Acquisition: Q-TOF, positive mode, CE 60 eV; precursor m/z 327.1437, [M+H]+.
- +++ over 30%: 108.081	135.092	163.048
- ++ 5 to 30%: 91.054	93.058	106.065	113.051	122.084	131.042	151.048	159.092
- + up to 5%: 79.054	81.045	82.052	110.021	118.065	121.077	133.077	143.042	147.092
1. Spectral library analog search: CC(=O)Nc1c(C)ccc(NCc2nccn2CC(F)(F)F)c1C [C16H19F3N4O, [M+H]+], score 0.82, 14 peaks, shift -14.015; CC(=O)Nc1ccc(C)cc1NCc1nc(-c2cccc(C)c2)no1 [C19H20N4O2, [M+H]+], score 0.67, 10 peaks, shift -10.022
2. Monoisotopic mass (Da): 326.1354
3. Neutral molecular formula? C15H17F3N4O
4. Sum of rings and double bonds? 8
5. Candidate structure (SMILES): CC(=O)Nc1ccc(C)cc1NCc1nccn1CC(F)(F)F
